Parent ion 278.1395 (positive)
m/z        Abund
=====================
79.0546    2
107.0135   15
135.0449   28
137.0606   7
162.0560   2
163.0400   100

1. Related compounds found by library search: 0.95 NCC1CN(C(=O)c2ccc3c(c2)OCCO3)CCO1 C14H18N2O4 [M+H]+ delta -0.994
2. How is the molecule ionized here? [M+H]+
3. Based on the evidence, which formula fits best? C15H19NO4
4. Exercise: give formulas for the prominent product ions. 163.0400 C9H7O3+; 137.0606 C8H9O2+; 135.0449 C8H7O2+; 107.0135 C6H3O2+
5. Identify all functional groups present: amide, methoxy, benzene ring
6. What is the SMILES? COCC(NC(=O)c1ccc2c(c1)OCCO2)C1CC1
7. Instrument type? Bruker timsTOF Pro 2
8. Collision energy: 40 eV
9. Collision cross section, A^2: 164.3
